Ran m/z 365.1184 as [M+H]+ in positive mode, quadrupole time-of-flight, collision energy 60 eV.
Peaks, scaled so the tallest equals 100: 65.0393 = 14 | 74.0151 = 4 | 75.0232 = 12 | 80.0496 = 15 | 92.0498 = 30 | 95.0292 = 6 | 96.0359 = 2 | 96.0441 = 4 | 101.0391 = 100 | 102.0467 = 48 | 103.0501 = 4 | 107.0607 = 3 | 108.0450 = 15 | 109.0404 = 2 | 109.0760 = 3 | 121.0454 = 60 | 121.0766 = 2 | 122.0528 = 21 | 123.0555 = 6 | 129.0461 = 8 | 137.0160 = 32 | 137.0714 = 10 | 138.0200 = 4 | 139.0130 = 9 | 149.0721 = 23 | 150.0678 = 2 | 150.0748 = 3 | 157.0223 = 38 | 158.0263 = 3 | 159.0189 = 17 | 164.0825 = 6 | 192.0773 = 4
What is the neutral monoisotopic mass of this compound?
364.1102
Elemental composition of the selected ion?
C17H19ClFN4O2+
What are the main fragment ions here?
157.0223 C8H7ClF+, 122.0528 C8H7F+, 121.0454 C8H6F+, 108.0450 C6H6NO+, 101.0391 C8H5+
Which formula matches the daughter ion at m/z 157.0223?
C8H7ClF+
Precursor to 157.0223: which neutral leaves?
C9H12N4O2
Chemical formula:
C17H18ClFN4O2
Note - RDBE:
10
Substructure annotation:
urea, benzene ring, pyrimidine, aryl fluoride, aryl chloride
Annotated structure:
CC(NC(=O)N1CCc2c(ncn(C)c2=O)C1)c1ccc(F)cc1Cl
